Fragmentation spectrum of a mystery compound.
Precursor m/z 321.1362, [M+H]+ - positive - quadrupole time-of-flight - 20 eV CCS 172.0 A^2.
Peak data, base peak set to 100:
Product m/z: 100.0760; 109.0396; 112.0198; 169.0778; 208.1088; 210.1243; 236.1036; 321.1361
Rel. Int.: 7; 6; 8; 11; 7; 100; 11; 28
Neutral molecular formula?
C15H17FN4O3
Substructures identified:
amide, morpholine, aryl fluoride
What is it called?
(2R,6R)-2-(3-cyclopropyl-1,2,4-oxadiazol-5-yl)-4-(4-fluoro-1H-pyrrole-2-carbonyl)-6-methylmorpholine
Translate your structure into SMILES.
CC1CN(C(=O)c2cc(F)c[nH]2)CC(c2nc(C3CC3)no2)O1
